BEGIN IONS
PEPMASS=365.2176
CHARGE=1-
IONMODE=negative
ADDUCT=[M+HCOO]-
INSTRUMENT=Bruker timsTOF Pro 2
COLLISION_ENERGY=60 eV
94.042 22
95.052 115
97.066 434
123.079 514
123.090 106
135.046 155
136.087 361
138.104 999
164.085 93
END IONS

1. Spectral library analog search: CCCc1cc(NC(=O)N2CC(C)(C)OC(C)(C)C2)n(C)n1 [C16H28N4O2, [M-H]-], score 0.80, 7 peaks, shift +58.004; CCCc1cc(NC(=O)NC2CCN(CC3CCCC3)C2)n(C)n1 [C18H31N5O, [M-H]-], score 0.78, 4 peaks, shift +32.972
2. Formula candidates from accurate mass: C13H24N10 (+2.7 ppm), C12H29ClN8 (-3.0 ppm), C17H28N4O2 (-5.7 ppm), C10H28N10S (-7.9 ppm); 13 CHNOPSFCl formulas within 10 ppm
3. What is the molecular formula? C17H28N4O2
4. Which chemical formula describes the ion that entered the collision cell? C18H29N4O4-
5. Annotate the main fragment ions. 138.104 C7H12N3-, 136.087 C7H10N3-, 135.046 C8H7O2-, 97.066 C6H9O-, 95.052 C6H7O-
6. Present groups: urea, morpholine, pyrazole
7. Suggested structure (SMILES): CCCc1cc(NC(=O)N2CCOC3(CCCCC3)C2)n(C)n1
